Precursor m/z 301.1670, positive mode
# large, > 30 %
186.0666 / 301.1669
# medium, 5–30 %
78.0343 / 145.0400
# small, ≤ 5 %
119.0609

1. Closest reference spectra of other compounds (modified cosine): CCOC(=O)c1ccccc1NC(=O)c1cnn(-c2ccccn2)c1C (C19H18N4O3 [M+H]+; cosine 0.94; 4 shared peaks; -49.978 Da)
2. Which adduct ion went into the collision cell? [M+H]+
3. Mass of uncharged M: 300.1586
4. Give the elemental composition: C16H20N4O2
5. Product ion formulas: 186.0666 C10H8N3O+, 145.0400 C8H5N2O+, 78.0343 C5H4N+
6. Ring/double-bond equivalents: 9
7. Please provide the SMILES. Cc1c(C(=O)N2CC(C)C(CO)C2)cnn1-c1ccccn1
8. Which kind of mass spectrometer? Bruker timsTOF Pro 2
9. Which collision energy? stepped 20/40/60 eV
10. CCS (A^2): 171.8
